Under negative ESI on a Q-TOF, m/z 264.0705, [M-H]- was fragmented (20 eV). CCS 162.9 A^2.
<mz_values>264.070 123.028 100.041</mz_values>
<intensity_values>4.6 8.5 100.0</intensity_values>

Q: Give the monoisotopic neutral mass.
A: 265.0773
Q: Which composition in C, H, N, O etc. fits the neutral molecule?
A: C13H15NO3S
Q: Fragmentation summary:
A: 123.028 C7H7S-, 100.041 C4H6NO2-
Q: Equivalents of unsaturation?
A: 7
Q: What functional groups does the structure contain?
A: carboxylic acid, amide, thioether, benzene ring
Q: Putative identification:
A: 1-{2-[(2-methylphenyl)sulfanyl]acetamido}cyclopropane-1-carboxylic acid
Q: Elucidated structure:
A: Cc1ccccc1SCC(=O)NC1(C(=O)O)CC1
